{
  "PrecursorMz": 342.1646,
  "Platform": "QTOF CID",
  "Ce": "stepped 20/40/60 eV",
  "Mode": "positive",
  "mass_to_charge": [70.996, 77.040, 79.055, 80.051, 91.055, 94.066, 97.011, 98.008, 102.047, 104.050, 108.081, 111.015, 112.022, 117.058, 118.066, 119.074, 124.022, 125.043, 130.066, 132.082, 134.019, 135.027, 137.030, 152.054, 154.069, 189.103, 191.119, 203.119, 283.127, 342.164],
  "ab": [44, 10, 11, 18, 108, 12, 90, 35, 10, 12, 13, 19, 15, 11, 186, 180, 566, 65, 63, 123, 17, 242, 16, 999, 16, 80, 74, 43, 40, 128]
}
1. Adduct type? [M+H]+
2. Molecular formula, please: C19H23N3OS
3. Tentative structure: CNC(=O)C1Cc2ccccc2CN1Cc1cnc(C2CCC2)s1
